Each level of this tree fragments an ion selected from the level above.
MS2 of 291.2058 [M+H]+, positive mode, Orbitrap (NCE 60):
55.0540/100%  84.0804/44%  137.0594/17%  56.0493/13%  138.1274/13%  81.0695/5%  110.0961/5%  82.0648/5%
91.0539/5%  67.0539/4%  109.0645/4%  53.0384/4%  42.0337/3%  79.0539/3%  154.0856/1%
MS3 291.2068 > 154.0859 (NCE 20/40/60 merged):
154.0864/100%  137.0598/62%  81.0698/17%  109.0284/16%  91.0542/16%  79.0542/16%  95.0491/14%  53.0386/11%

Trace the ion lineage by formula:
C17H27N2O2+ -(C9H15N)-> C8H12NO2+
Q: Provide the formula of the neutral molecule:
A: C17H26N2O2
Q: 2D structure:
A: CC(C)c1ccoc1C(=O)NC1CCN(CC2CC2)CC1
